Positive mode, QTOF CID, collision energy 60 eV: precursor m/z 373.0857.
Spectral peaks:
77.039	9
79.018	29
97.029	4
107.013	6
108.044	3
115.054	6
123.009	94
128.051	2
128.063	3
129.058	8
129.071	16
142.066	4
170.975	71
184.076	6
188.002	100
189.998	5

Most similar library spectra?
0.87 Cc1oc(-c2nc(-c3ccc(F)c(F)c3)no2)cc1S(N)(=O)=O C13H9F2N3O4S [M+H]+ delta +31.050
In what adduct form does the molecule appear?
[M+H]+
Assigned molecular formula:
C18H16N2O5S
Q: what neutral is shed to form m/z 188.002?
C12H11NO
Elucidated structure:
N(C(=O)c1cc(S(N)(=O)=O)c(C)o1)c1ccc(Oc2ccccc2)cc1
